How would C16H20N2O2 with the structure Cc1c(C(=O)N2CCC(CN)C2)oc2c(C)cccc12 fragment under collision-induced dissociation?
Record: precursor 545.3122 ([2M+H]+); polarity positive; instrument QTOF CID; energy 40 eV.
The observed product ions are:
127.0874 0.301 | 173.0590 0.082 | 256.1337 0.033 | 273.1611 1.000
